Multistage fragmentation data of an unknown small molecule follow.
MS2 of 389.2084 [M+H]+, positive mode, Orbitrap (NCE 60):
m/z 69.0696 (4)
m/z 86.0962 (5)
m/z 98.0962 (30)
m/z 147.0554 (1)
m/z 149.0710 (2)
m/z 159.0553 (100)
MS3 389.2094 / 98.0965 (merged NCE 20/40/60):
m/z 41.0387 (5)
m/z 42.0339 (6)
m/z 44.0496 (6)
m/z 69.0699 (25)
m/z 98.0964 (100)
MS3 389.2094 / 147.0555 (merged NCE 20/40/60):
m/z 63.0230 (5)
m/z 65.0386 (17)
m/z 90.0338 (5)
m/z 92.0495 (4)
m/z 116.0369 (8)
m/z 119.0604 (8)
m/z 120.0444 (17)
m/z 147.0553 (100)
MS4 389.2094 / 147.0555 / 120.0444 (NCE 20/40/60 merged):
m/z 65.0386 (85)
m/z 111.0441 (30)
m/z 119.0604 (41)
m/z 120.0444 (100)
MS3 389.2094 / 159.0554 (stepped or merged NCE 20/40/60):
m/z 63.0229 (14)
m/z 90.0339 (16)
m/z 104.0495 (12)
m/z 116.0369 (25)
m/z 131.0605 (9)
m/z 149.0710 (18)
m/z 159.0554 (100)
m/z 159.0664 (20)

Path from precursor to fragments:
C22H25N6O+, minus C16H13N5O gives C6H12N+
C22H25N6O+, minus C14H18N4 gives C8H7N2O+, minus CHN gives C7H6NO+
C22H25N6O+, minus C13H18N4 gives C9H7N2O+
{"formula": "C22H24N6O", "smiles": "C1CCN(Cc2nc3ccc(NC(=O)c4ccc5c(cnn5C)c4)cc3[nH]2)C1C"}
